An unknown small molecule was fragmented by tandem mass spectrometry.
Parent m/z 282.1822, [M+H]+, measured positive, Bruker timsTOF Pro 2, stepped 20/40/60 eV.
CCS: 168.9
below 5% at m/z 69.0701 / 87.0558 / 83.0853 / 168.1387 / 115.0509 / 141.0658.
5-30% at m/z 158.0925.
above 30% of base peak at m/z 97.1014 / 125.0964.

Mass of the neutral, [M+H]+ basis: 282.1822 - 1.0073 = 281.1749 Da
The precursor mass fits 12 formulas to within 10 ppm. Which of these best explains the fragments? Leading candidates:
C14H23N3O3 +3.5 ppm, 100%
C12H25F2N3S +4.3 ppm, 84%
C12H20FN7 -5.3 ppm, 87%
C8H24N7O2P +7.2 ppm, 99%
C9H21F2N7O -9.4 ppm, 99%
Scoring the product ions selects C14H23N3O3 (mass error +3.5 ppm, RDBE 5).
Formulas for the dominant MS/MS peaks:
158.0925 C6H12N3O2+, loss of C8H12O
125.0964 C8H13O+, loss of C6H11N3O2
97.1014 C7H13+, loss of C7H11N3O3
87.0558 C3H7N2O+, loss of C11H17NO2
69.0701 C5H9+, loss of C9H15N3O3
Candidate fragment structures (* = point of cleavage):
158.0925 *NC(C)c1nc(COC)no1
125.0964 *C(=O)CC1CCCCC1
97.1014 *CC1CCCCC1
69.0701 *CCCCC*
Everything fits 2-cyclohexyl-N-{1-[3-(methoxymethyl)-1,2,4-oxadiazol-5-yl]ethyl}acetamide, C14H23N3O3, SMILES COCc1noc(C(C)NC(=O)CC2CCCCC2)n1.
Similar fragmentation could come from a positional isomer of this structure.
